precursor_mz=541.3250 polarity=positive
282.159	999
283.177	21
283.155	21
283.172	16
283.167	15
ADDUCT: [2M+Na]+
FORMULA: C15H21N3O
INSTRUMENT: Bruker timsTOF Pro 2
COLLISION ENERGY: 20 eV
CCS: 236.9
